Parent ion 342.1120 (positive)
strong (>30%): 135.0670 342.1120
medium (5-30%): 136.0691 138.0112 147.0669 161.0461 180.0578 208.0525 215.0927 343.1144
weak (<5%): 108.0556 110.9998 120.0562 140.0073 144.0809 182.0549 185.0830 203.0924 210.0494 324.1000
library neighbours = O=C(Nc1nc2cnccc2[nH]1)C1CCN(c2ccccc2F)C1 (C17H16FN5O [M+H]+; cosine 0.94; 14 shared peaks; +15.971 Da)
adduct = [M+H]+
neutral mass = 341.1043
formula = C17H16ClN5O
fragments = 208.0525 C11H11ClNO+; 180.0578 C10H11ClN+; 161.0461 C7H5N4O+; 147.0669 C7H7N4+; 135.0670 C6H7N4+
smiles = O=C(Nc1nc2cnccc2[nH]1)C1CCN(c2ccccc2Cl)C1
instrument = Bruker timsTOF Pro 2
collision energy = 20/40/60 eV combined
ccs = 181.9
